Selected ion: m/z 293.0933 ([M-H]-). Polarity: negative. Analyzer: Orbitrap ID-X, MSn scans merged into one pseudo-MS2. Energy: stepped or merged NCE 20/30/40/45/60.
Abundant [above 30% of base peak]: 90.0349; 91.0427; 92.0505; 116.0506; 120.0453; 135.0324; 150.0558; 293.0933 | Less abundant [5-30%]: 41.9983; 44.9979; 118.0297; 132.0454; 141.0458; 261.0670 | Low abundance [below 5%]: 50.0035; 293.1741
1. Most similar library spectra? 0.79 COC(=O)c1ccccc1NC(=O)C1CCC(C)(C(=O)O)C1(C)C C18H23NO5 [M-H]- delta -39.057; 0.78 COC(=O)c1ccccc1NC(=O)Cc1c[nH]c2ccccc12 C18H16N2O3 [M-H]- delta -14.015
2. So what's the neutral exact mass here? 294.1004
3. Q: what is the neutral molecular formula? C17H14N2O3
4. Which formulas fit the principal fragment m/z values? 150.0558 C8H8NO2-, 116.0506 C8H6N-, 92.0505 C6H6N-
5. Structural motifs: ester; amide; methoxy; benzene ring; indole
6. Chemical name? Cephalandole B
7. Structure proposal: c1cccc(C(=O)OC)c1NC(=O)c1c[nH]c2ccccc12
